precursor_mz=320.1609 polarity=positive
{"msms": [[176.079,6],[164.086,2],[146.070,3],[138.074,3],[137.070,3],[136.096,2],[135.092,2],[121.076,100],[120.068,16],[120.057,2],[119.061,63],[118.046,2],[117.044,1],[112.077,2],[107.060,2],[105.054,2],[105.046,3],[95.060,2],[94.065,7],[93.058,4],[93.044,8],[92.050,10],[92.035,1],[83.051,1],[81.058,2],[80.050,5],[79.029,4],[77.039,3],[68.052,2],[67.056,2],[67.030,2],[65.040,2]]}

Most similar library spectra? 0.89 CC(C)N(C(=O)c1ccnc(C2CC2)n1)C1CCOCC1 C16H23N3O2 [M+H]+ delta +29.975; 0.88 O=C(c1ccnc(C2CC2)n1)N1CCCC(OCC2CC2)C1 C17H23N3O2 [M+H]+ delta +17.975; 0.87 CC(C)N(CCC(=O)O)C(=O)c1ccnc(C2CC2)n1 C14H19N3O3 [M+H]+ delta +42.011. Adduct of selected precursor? [M+H]+. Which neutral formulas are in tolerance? C16H21N3O4 (+1.3 ppm), C14H23F2N3OS (+2.0 ppm), C11H21F4N3O3 (+5.4 ppm); 30 CHNOPSFCl formulas within 10 ppm. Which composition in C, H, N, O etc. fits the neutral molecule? C16H21N3O4. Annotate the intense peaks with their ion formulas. 121.076 C7H9N2+, 120.068 C7H8N2+, 119.061 C7H7N2+, 93.044 C5H5N2+, 92.050 C6H6N+. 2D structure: O=C(O)CCN(C(=O)c1ccnc(C2CC2)n1)C1CCOCC1. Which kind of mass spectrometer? Bruker timsTOF Pro 2. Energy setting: 60 eV. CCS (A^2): 178.5.
